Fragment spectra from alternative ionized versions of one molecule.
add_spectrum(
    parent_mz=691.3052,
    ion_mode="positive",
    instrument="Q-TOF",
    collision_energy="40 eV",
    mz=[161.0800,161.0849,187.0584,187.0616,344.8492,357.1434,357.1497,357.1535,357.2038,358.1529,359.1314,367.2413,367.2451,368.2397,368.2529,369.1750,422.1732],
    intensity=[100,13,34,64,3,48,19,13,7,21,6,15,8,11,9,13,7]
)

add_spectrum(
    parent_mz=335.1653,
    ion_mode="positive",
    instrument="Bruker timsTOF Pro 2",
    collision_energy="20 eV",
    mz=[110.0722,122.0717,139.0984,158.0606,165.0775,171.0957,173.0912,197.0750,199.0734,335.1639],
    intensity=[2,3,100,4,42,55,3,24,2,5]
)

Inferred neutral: 334.1580 from 691.3052 as [2M+Na]+, 334.1580 from 335.1653 as [M+H]+
- What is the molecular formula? C15H22N6OS
- Assign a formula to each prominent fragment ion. from the [2M+Na]+ precursor, 161.0800 C6H10N4Na+
- Please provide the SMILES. CCCc1nc(NC(=O)NCc2nnc3n2CCC3)sc1CC
